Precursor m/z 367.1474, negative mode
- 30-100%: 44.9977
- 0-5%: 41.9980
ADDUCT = [M+HCOO]-
CANDIDATE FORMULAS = C17H20F2N2O2 (-0.3 ppm), C8H22F3N6O2P (-0.6 ppm), C11H22N4O7 (+1.1 ppm), C9H22ClF3N6O (-1.2 ppm); 21 CHNOPSFCl formulas within 5 ppm
FORMULA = C17H20F2N2O2
SMILES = NC(=O)c1cccc2c1CCCN2C(=O)C1CCC(F)(F)CC1
INSTRUMENT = Orbitrap ID-X
COLLISION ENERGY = NCE 60
